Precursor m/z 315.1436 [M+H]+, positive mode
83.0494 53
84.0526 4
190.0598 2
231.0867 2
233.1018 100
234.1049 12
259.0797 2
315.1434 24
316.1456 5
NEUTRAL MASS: 314.1354
FORMULA: C14H17F3N4O
SMILES: FC(F)(F)c1ccnc(N2CCN(C(=O)C3CC3C)CC2)n1
INSTRUMENT: Bruker timsTOF Pro 2
COLLISION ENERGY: 20 eV
CCS: 172.3
